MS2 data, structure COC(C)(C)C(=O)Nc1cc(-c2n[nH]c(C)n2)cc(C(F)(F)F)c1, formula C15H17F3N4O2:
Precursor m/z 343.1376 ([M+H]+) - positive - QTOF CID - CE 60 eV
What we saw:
m_z = [73.065, 157.026, 180.063, 185.042, 186.045, 198.053, 199.060, 200.066, 201.075, 212.068, 213.071, 215.067, 226.059, 227.073, 228.100, 243.085, 247.079, 267.086, 283.117, 295.080]
RelativeIntensity = [17, 27, 23, 26, 31, 58, 36, 34, 20, 31, 22, 25, 28, 49, 100, 33, 18, 65, 71, 38]
ann = ["C4H9O+", "", "", "", "C10H5FN3+", "C10H7F3N+", "C10H7N4O+", "", "", "C11H9F3N+", "", "C11H10F3O+", "C10H7F3N3+", "", "", "C10H10F3N4+", "", "C12H10F3N4+", "C13H14F3N4+", "C13H10F3N4O+"]
